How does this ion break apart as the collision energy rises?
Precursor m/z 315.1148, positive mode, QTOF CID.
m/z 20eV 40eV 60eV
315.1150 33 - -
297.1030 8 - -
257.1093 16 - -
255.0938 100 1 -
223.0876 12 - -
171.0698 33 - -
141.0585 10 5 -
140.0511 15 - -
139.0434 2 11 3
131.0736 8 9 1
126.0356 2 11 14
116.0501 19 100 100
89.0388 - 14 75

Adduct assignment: [M+H]+
Candidate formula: C17H15FN2O3
Compound: N-{4-[(3-cyanophenyl)methoxy]-3-fluorophenyl}-2-methoxyacetamide
Inferred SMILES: COCC(=O)Nc1ccc(OCc2cccc(C#N)c2)c(F)c1
